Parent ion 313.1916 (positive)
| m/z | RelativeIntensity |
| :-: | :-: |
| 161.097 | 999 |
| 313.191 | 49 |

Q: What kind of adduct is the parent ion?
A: [M+H]+
Q: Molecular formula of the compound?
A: C19H24N2O2
Q: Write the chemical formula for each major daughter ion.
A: 161.097 C11H13O+
Q: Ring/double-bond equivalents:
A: 9
Q: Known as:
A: [(2,2-dimethyl-2,3-dihydro-1-benzofuran-7-yl)methyl][(4,5,6,7-tetrahydro-1,2-benzoxazol-3-yl)methyl]amine
Q: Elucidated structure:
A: CC1(C)Cc2cccc(CNCc3noc4c3CCCC4)c2O1
Q: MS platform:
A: Bruker timsTOF Pro 2
Q: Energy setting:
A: 20 eV
Q: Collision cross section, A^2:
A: 181.1
